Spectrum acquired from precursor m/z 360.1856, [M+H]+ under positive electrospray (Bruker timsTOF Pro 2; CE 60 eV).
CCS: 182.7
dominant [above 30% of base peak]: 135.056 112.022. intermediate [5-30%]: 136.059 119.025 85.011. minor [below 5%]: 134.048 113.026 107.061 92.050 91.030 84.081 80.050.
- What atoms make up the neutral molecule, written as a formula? C18H25N5OS
- What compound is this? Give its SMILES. Cc1ccc(NC(=O)N2CCC(CN(C)Cc3scnc3C)C2)cn1
